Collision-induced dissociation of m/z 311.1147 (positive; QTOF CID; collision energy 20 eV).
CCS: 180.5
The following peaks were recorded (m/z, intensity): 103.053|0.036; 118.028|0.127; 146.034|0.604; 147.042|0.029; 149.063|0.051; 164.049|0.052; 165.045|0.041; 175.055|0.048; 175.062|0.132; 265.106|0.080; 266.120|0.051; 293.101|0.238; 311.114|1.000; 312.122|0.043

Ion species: [M+H]+. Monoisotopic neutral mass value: 310.1066. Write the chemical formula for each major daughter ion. 265.106 C15H13N4O+, 175.062 C8H7N4O+, 146.034 C7H4N3O+, 103.053 C8H7+. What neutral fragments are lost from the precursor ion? CH2O2 (formic acid (or H2O + CO)) to 265.106. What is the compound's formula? C16H14N4O3. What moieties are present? carboxylic acid, amide, benzene ring. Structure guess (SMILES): O=C(NCC(C(=O)O)c1ccccc1)c1ccc2[nH]nnc2c1.
